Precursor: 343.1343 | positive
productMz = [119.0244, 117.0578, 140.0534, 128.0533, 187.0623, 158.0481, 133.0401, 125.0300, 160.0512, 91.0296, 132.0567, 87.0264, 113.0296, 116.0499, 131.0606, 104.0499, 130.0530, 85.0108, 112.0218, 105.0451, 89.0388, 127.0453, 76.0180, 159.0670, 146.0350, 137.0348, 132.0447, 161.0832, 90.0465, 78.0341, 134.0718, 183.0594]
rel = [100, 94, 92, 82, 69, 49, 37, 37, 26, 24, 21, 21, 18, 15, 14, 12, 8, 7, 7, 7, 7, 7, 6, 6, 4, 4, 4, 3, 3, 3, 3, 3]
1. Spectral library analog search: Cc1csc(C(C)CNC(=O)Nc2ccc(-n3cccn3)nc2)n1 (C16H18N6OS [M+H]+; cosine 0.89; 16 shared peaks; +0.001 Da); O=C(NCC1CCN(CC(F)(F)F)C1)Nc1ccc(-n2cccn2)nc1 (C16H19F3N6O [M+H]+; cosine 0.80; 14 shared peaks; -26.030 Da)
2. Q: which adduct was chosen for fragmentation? [M+H]+
3. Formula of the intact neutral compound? C16H18N6OS
4. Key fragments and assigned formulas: 187.0623 C9H7N4O+; 140.0534 C7H10NS+; 133.0401 C7H5N2O+; 128.0533 C6H10NS+; 119.0244 C6H3N2O+
5. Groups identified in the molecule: urea; pyridine; pyrazole; thiazole
6. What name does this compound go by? 3-[2-(5-ethyl-1,3-thiazol-2-yl)ethyl]-1-[6-(1H-pyrazol-1-yl)pyridin-3-yl]urea
7. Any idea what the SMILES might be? CCc1cnc(CCNC(=O)Nc2ccc(-n3cccn3)nc2)s1
8. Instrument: Bruker timsTOF Pro 2
9. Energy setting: 60 eV
10. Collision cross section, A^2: 188.7
